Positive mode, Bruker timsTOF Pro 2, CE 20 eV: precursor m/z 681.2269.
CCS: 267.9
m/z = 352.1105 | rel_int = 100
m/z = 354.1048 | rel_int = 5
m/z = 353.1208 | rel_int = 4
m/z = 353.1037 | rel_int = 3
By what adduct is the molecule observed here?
[2M+Na]+
Which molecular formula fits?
C17H19N3O2S
